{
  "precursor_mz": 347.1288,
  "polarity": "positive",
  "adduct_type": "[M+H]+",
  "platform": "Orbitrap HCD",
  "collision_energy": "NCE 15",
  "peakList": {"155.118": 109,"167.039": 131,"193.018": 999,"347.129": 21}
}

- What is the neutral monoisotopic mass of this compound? 346.1212
- Formula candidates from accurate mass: C15H18N6O2S (+0.9 ppm), C10H22N2O11 (-2.4 ppm), C10H18F4N6OS (+4.7 ppm), C14H22N2O6S (+4.8 ppm); 43 CHNOPSFCl formulas within 5 ppm
- Molecular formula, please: C15H18N6O2S
- What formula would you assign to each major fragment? 193.018 C7H5N4OS+, 167.039 C6H7N4S+, 155.118 C8H15N2O+
- Enter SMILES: O=C1CCC(NC(=O)Nc2cn[nH]c2-c2nccs2)C2(CCC2)N1
